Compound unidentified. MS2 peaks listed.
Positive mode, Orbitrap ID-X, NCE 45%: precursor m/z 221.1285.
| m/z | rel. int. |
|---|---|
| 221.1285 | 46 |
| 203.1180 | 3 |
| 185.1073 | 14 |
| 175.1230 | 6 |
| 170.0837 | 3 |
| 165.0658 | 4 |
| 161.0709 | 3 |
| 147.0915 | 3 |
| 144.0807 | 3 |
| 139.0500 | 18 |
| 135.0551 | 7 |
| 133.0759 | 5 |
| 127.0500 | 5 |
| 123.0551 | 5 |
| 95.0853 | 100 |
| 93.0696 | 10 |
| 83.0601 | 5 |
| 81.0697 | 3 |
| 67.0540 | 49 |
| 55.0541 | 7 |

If [M+H]+ is correct, the neutral compound is 221.1285 - 1.0073 = 220.1212 Da.
5 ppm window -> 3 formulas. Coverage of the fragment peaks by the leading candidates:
C12H16N2O2 +0.2 ppm, 94%
C7H17ClN6 +4.1 ppm, 66%
C9H17FN2O3 -5.0 ppm, 66%
The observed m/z 175.1230 matches C11H15N2+, which is contained in C12H16N2O2 and absent from C7H17ClN6.
C12H16N2O2 explains the most fragment signal, so it is taken as the formula (+0.2 ppm, 6 rings plus double bonds).
Interpretation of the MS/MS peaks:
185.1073 C12H13N2+, loss of two waters (H4O2)
139.0500 C6H7N2O2+, loss of C6H10
135.0551 C7H7N2O+, loss of C5H10O
95.0853 C7H11+, loss of C5H6N2O2
93.0696 C7H9+, loss of C5H8N2O2
67.0540 C5H7+, loss of C7H10N2O2
55.0541 C4H7+, loss of C8H10N2O2
Fragments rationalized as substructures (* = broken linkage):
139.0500 *C(*)c1nn(C)cc1C(=O)O
95.0853 *C1CC2CCC1C2
93.0696 *C1CC2CCC1C2
67.0540 *C1CCC(*)C1
Output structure Cn1cc(C(=O)O)c(C2CC3CCC2C3)n1, formula C12H16N2O2.
